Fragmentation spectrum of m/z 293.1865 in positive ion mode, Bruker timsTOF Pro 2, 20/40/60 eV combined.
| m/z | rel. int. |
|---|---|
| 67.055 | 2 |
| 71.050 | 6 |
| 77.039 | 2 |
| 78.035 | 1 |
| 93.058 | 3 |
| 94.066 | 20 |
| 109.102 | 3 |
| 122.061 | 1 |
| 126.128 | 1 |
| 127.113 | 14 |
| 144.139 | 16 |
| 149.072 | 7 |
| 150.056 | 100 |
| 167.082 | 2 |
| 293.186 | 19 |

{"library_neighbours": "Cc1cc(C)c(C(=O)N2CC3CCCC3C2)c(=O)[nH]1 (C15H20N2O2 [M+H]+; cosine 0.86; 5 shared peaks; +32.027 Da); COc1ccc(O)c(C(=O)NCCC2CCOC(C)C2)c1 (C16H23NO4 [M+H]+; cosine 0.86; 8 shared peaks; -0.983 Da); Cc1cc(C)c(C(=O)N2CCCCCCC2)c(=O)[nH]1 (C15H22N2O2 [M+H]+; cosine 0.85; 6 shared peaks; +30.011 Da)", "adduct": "[M+H]+", "formula": "C16H24N2O3", "precursor_ion": "C16H25N2O3+", "fragments": "150.056 C8H8NO2+; 149.072 C8H9N2O+; 144.139 C8H18NO+; 127.113 C8H15O+; 94.066 C6H8N+; 71.050 C4H7O+", "rdbe": "6", "groups": "amide, pyridine", "smiles": "Cc1cc(C)c(C(=O)NC(C)CCC2CCCO2)c(=O)[nH]1"}
